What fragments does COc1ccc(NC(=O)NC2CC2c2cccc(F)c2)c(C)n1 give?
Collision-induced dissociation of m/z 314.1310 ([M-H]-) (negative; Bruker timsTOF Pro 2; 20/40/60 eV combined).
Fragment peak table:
95.0304; 53 C6H4F-
122.0485; 999 C6H6N2O-
137.0721; 453 C7H9N2O-
148.0570; 49 C9H7FN-
150.0721; 144 C9H9FN-
176.0511; 92
CCS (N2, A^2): 193.4
